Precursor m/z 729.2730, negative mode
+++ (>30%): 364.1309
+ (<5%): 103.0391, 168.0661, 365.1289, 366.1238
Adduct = [2M-H]-
Formula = C19H24ClNO4
Precursor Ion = C38H47Cl2N2O8-
Smiles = O=C(O)C1CCC(NC(=O)C2(c3ccccc3Cl)CCOCC2)CC1
Instrument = Bruker timsTOF Pro 2
Collision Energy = stepped 20/40/60 eV
Ccs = 259.2
